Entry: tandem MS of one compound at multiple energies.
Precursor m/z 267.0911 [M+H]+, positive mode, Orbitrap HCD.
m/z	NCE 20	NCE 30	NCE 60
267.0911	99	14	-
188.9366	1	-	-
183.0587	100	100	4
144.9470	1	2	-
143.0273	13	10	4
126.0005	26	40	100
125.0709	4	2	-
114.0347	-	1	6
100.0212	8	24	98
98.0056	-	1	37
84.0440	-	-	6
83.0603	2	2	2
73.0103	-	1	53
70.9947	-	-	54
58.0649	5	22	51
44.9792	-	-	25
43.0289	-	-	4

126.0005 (C5H4NOS+) becomes the base peak at high energy, while 183.0587 (C8H11N2OS+) holds that role at low energy.
{"formula": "C11H14N4O2S", "smiles": "Cc1nc(C(C)(C)NC(=O)c2scnc2C)no1"}
